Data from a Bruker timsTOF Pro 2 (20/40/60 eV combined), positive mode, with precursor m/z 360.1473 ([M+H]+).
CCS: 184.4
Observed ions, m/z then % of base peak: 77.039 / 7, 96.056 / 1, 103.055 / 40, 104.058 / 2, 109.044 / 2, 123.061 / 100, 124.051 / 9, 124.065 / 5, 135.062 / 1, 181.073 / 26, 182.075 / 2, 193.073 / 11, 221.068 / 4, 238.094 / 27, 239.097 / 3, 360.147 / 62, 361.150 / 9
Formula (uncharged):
C17H18FN5O3
Connectivity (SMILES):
n1(C)c(=O)n(C)c(=O)c2c1ncn2CC(=O)NC(C)c1ccc(F)cc1
